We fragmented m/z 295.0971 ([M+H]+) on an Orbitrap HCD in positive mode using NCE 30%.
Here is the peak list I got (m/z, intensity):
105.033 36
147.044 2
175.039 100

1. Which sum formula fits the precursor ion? C18H15O4+
2. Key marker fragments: 105.033 = benzoyl
3. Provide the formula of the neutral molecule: C18H14O4
4. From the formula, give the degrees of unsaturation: 12
5. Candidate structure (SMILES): COc1c(C(=O)CC(=O)c2ccccc2)ccc2occc12
6. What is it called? Pongamol
